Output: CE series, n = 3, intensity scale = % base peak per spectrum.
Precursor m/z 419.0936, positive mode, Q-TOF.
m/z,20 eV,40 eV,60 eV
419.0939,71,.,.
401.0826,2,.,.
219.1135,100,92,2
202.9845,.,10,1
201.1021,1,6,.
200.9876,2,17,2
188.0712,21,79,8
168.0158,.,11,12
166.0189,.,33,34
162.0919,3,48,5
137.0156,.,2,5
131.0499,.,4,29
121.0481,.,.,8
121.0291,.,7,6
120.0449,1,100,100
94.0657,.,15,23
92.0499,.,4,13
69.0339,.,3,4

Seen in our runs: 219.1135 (C12H15N2O2+) tops the low-energy scan, 120.0449 (C7H6NO+) tops the high-energy scan.
ADDUCT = [M+H]+
FRAGMENTS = 219.1135 C12H15N2O2+; 200.9876 C9H7Cl2O+; 188.0712 C11H10NO2+; 162.0919 C10H12NO+; 131.0499 C9H7O+; 120.0449 C7H6NO+; 94.0657 C6H8N+; 92.0499 C6H6N+
FORMULA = C21H20Cl2N2O3
SMILES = CN(C(=O)c1ccc(NC(=O)C2CC2)cc1)C1c2cc(Cl)cc(Cl)c2CC1O
